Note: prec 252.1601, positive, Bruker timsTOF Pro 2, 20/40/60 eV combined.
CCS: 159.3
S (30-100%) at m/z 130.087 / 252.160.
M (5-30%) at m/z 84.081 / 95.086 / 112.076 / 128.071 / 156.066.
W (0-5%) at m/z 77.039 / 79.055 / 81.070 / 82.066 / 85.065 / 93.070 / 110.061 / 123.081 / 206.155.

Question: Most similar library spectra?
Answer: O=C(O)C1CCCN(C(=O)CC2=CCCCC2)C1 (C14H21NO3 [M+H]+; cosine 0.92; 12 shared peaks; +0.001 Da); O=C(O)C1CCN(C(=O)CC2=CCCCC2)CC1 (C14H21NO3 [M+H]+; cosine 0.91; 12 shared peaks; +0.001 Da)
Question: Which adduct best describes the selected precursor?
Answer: [M+H]+
Question: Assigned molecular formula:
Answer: C14H21NO3
Question: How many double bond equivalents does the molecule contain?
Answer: 5
Question: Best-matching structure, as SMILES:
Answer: C1=C(CC(=O)N2CCC(C)(C(=O)O)C2)CCCC1
